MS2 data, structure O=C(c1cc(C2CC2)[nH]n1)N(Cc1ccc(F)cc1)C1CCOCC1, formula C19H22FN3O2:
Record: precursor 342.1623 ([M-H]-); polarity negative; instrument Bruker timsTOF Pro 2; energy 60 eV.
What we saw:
65.014 55 C3HN2-
95.030 9 C6H4F-
107.062 100 C6H7N2-
135.057 29
162.037 10 C9H5FNO-
175.045 9 C10H6FNO-
189.105 8
198.103 9 C12H12N3-
200.037 12
229.078 24 C13H10FN2O-
241.079 83 C14H10FN2O-
256.089 31 C14H11FN3O-
Ion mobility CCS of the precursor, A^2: 189.6
